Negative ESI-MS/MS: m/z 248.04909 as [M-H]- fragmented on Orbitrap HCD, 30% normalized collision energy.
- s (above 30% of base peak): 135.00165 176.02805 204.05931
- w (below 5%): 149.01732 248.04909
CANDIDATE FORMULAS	C8H15ClF3NS (-0.9 ppm), C8H9F2N3O4 (+1.0 ppm), C6H11F4N3OS (+1.9 ppm), C11H11N3O2S (-3.3 ppm), C9H5F2N7 (-4.3 ppm); 12 CHNOPSFCl formulas within 5 ppm
FORMULA	C11H11N3O2S
FRAGMENTS	204.05931 C10H10N3S-; 176.02805 C8H6N3S-; 135.00165 C6H3N2S-
RDBE	8
SMILES	O=C(O)C1CCCN1c1ncnc2sccc12
